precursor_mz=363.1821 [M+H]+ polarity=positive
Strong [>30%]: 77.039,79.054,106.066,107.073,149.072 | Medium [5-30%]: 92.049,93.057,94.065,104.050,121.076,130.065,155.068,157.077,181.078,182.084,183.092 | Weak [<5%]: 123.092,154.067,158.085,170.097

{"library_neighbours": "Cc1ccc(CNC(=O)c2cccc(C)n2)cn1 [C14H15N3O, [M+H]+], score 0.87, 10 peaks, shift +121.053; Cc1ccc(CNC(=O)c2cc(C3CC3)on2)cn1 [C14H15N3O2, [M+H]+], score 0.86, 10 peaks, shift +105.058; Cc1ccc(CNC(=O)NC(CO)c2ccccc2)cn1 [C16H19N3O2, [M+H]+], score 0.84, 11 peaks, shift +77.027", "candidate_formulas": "C15H27ClF4N2O (+0.1 ppm), C21H22N4O2 (+1.5 ppm), C13H23F5N4O2 (+2.0 ppm), C19H32Cl2O2 (-8.6 ppm); 68 CHNOPSFCl formulas within 10 ppm", "formula": "C21H22N4O2", "groups": "amide, benzene ring, pyridine, pyrazole", "smiles": "Cc1cncc(CNC(=O)C2CCOC2c2cnn(-c3ccccc3)c2)c1", "instrument": "Bruker timsTOF Pro 2", "collision_energy": "60 eV", "ccs": "185.6"}
